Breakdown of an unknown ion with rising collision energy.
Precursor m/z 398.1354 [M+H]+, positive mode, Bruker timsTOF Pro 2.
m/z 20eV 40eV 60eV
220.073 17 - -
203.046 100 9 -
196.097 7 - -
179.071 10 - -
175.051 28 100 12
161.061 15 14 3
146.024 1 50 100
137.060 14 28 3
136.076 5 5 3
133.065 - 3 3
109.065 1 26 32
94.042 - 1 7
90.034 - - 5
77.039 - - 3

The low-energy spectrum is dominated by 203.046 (C10H7N2O3+), the high-energy spectrum by 146.024 (C8H4NO2+).
Q: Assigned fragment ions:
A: 220.073 C10H10N3O3+; 203.046 C10H7N2O3+; 175.051 C9H7N2O2+; 161.061 C10H9O2+; 146.024 C8H4NO2+; 137.060 C8H9O2+; 109.065 C7H9O+
Q: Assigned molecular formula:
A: C20H19N3O6
Q: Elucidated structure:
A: COc1cccc(C(CC(=O)O)NC(=O)Cn2c(=O)[nH]c3ccccc3c2=O)c1
